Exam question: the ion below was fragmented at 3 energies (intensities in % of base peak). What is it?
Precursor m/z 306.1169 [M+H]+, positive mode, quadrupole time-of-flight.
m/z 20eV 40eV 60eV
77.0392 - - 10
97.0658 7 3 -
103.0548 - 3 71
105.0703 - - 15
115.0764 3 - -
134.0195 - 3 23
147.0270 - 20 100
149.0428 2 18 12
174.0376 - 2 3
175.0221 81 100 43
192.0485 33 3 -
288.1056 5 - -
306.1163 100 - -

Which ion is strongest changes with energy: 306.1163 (C16H20NO3S+) at the low end, 147.0270 (C9H7S+) at the high end.
fragments: 192.0485 C10H10NOS+, 175.0221 C10H7OS+, 149.0428 C9H9S+, 147.0270 C9H7S+, 134.0195 C8H6S+, 77.0392 C6H5+
formula: C16H19NO3S
smiles: Cc1ccc2sc(C(=O)NC3(CCO)CCOC3)cc2c1
